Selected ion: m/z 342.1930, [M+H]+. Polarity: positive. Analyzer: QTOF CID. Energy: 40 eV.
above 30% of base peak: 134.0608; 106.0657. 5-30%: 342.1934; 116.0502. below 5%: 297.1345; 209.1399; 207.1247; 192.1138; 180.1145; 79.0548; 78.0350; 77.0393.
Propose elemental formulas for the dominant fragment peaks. 207.1247 C10H15N4O+, 134.0608 C8H8NO+, 116.0502 C8H6N+, 106.0657 C7H8N+, 78.0350 C5H4N+
Which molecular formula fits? C18H23N5O2
Structure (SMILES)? CCc1cnccc1C(=O)N1CCC(c2cc(O)nc(N(C)C)n2)C1
Name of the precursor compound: 2-(dimethylamino)-6-[1-(3-ethylpyridine-4-carbonyl)pyrrolidin-3-yl]pyrimidin-4-ol
